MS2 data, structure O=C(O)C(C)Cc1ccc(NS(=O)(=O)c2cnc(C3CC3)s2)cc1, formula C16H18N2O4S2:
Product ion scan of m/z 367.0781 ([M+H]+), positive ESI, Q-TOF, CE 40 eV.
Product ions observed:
moz=97.011 | i=15
moz=106.066 | i=66
moz=117.058 | i=13
moz=122.061 | i=25
moz=124.022 | i=93
moz=125.030 | i=79
moz=126.037 | i=39
moz=132.081 | i=100
moz=140.017 | i=12
moz=162.038 | i=15
moz=168.012 | i=15
moz=187.984 | i=83
moz=190.000 | i=19
moz=229.080 | i=18
moz=293.042 | i=90
moz=321.073 | i=18
CCS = 175.6
